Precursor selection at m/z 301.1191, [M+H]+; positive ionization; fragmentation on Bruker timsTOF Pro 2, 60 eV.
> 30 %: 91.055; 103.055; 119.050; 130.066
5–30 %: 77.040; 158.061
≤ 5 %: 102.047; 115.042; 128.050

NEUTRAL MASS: 300.1110
CANDIDATE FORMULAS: C11H19F3N2O2S (-0.4 ppm), C13H17FN2O5 (-1.1 ppm), C16H16N2O4 (+2.7 ppm); 41 CHNOPSFCl formulas within 10 ppm
FORMULA: C16H16N2O4
PRECURSOR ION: C16H17N2O4+
SMILES: Cc1ccc(-c2ocnc2C(=O)N2CCC(C(=O)O)C2)cc1
NAME: 1-[5-(4-methylphenyl)-1,3-oxazole-4-carbonyl]pyrrolidine-3-carboxylic acid
